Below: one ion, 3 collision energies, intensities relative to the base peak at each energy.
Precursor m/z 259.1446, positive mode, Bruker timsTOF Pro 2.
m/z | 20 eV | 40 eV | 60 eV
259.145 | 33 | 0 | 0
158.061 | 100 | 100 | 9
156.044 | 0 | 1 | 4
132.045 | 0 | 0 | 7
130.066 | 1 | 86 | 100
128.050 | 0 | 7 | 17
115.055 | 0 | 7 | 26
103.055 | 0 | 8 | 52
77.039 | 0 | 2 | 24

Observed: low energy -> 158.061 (C10H8NO+) base peak; high energy -> 130.066 (C9H8N+) base peak.
{"adduct": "[M+H]+", "fragments": "158.061 C10H8NO+, 130.066 C9H8N+, 128.050 C9H6N+, 77.039 C6H5+", "formula": "C15H18N2O2", "smiles": "Oc1nc2ccccc2cc1CNC1CCCOC1"}
